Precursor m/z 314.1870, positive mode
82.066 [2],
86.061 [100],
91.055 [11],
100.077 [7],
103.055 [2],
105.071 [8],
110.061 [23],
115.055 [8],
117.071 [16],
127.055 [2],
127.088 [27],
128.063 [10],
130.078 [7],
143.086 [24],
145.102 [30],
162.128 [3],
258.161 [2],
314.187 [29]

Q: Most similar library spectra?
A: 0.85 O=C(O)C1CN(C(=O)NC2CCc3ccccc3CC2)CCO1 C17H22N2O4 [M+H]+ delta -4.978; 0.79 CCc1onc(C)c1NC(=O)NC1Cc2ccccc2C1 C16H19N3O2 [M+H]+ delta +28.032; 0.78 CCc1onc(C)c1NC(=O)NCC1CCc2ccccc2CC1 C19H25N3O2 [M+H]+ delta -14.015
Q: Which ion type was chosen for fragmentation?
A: [M+H]+
Q: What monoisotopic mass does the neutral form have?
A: 313.1790
Q: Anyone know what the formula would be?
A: C18H23N3O2
Q: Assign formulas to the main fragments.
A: 145.102 C11H13+, 127.088 C6H11N2O+, 86.061 C4H8NO+
Q: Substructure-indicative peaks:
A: 91.055 = benzyl/tropylium
Q: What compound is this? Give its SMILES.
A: CCc1onc(C)c1NC(=O)NCC1(C)Cc2ccccc2C1
Q: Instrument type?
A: Bruker timsTOF Pro 2
Q: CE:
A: 20/40/60 eV combined
Q: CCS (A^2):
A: 174.0
